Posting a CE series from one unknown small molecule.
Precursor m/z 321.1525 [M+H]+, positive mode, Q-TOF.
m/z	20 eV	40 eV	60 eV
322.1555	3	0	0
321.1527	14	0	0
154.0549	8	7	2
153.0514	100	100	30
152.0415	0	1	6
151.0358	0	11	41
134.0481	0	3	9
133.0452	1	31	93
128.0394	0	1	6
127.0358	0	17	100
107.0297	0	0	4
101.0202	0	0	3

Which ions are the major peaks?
153.0514 C9H7F2+; 151.0358 C9H5F2+; 133.0452 C9H6F+
Predicted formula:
C16H18F2N4O
Suggested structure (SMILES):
OC1(Cn2ccnn2)CCN(CC=Cc2ccc(F)cc2F)C1
